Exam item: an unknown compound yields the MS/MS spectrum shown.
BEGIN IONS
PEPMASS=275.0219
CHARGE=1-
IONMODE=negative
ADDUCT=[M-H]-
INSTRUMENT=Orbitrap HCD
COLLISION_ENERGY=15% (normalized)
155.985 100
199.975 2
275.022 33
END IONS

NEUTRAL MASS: 276.0302
PRECURSOR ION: C13H8ClN2O3-
FRAGMENTS: 155.985 C6H3ClNO2-
FORMULA: C13H9ClN2O3
RDBE: 10
CLASS: Benzene and substituted derivatives / Nitrobenzenes
GROUPS: amide, nitro, benzene ring, aryl chloride
SMILES: O=C(Nc1ccccc1)c1cc([N+](=O)[O-])ccc1Cl
